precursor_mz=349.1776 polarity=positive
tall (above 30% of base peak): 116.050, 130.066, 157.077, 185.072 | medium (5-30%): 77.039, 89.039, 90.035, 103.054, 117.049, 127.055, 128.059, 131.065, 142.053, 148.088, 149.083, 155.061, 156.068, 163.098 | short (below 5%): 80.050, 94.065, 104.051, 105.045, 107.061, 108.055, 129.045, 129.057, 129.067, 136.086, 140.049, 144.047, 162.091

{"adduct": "[M+H]+", "candidate_formulas": "C19H20N6O (+1.3 ppm), C15H26ClFN4O2 (-7.2 ppm), C11H27ClF2N6S (+8.3 ppm); 54 CHNOPSFCl formulas within 10 ppm", "formula": "C19H20N6O", "precursor_ion": "C19H21N6O+", "diagnostic_ions": "77.039 = phenyl", "smiles": "CNc1cc2c(nn1)CCN(C(=O)c1ccc(-n3nccc3C)cc1)C2", "instrument": "Bruker timsTOF Pro 2", "collision_energy": "60 eV", "ccs": "178.9"}
